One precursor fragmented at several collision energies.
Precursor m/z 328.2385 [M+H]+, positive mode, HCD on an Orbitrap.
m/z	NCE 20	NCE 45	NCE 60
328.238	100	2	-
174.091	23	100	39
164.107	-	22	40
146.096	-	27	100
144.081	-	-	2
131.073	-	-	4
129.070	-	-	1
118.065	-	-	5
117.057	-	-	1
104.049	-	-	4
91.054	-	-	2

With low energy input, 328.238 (C20H30N3O+) is the prominent product ion; with high energy input, 146.096 (C10H12N+) is.
fragments: 174.091 C11H12NO+, 164.107 C10H14NO+, 146.096 C10H12N+
formula: C20H29N3O
smiles: O=C(c1cccc(N2CCCC2)c1)N1CCCC(C2CCNC2)C1
